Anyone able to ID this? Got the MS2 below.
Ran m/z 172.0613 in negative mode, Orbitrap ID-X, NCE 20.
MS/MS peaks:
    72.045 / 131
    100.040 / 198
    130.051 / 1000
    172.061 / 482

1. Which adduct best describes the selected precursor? [M-H]-
2. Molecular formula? C7H11NO4
3. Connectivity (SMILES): CC(=O)N1CC(O)CC1C(=O)O
